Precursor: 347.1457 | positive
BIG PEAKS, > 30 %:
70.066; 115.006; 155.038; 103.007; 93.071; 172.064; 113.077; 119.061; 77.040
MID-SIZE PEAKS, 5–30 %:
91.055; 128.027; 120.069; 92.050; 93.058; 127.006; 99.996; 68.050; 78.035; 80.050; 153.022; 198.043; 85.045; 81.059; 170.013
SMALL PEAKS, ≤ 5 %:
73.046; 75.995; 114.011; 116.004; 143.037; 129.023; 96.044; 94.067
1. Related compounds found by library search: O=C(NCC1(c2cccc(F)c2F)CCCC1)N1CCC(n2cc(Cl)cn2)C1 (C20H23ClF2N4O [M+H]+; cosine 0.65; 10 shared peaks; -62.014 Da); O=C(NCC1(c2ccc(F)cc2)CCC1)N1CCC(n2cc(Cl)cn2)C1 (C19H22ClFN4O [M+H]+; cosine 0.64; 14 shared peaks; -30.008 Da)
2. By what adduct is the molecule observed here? [M+H]+
3. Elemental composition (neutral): C15H21ClF2N4O
4. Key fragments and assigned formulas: 115.006 C4H4ClN2+; 103.007 C3H4ClN2+; 70.066 C4H8N+
5. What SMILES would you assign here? O=C(NC1CCC(C(F)F)CC1)N1CCC(n2cc(Cl)cn2)C1
6. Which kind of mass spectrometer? Bruker timsTOF Pro 2
7. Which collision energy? 60 eV
8. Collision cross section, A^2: 181.6
